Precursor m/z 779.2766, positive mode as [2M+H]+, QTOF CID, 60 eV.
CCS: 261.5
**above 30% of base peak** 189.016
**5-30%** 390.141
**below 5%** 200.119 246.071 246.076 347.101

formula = C20H18F3N3O2
smiles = N#Cc1ccccc1N1CCCN(C(=O)c2ccc(OC(F)(F)F)cc2)CC1
